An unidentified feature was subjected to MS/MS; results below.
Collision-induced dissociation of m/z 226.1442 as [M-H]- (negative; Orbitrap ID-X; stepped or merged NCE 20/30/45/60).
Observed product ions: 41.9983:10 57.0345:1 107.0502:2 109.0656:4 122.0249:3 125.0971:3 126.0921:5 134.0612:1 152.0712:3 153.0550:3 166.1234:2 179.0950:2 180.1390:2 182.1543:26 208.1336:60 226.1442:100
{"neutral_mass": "227.1521", "formula": "C12H21NO3", "rdbe": "3", "smiles": "CC(C)(C)NC(=O)CC1(C(=O)O)CCCC1"}
